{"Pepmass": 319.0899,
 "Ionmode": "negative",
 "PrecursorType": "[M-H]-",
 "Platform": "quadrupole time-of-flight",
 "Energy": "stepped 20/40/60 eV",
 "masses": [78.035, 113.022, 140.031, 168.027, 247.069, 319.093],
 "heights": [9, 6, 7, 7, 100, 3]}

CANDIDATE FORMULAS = C16H14F2N2O3 (-0.2 ppm), C21H17ClO (+1.2 ppm), C13H21ClF4S (-5.3 ppm), C11H17FN4O4S (+5.4 ppm), C13H24Cl2F2S (+8.7 ppm); 73 CHNOPSFCl formulas within 10 ppm
FORMULA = C16H14F2N2O3
PRECURSOR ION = C16H13F2N2O3-
GROUPS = carboxylic acid, amide, benzene ring, pyridine, aryl fluoride
SMILES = O=C(O)CCN(Cc1ccc(F)c(F)c1)C(=O)c1cccnc1
NAME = 3-{N-[(3,4-difluorophenyl)methyl]-1-(pyridin-3-yl)formamido}propanoic acid
